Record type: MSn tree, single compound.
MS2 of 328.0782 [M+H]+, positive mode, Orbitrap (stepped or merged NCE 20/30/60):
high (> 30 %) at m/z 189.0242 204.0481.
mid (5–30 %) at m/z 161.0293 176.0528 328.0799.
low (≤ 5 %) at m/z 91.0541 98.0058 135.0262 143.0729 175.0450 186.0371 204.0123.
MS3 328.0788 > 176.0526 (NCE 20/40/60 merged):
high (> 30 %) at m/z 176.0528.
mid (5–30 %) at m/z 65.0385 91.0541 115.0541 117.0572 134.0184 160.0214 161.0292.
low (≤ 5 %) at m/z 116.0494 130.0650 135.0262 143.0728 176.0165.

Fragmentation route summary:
C13H18N3O3S2+ -(C3H8N2O3S)-> C10H10NS+
formula	C13H17N3O3S2
smiles	Cc1ccc(C)n1-c1sccc1C(=O)NCCS(N)(=O)=O
